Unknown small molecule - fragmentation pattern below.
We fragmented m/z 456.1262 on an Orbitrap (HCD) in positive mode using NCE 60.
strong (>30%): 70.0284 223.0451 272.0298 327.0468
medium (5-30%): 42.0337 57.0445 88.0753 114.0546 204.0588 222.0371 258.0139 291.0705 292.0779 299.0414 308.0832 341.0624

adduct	[M+H]+
formula	C22H22ClN5O2S
smiles	Cc1nnc2n1-c1sc(CCC(=O)N3CCOCC3)cc1C(c1ccccc1Cl)=NC2
name	Apafant
